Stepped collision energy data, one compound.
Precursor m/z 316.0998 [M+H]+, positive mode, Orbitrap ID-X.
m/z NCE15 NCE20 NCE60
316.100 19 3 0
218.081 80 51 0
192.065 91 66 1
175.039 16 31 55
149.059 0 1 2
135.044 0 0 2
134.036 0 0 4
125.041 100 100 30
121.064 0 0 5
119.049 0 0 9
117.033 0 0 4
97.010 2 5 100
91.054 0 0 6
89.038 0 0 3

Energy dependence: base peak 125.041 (C7H9S+) at low CE -> 97.010 (C5H5S+) at high CE.
1. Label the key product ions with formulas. 218.081 C12H12NO3+, 192.065 C10H10NO3+, 175.039 C10H7O3+, 125.041 C7H9S+, 97.010 C5H5S+
2. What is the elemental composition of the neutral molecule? C17H17NO3S
3. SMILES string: COc1cccc2cc(C(=O)NC(C)Cc3cccs3)oc12
